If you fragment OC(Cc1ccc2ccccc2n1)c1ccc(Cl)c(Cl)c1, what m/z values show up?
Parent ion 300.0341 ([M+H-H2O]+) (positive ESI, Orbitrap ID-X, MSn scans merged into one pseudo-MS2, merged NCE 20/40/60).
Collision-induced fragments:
strong (>30%): 128.049 264.057 300.034
medium (5-30%): 51.023 75.023 77.038 228.081 229.089 285.011
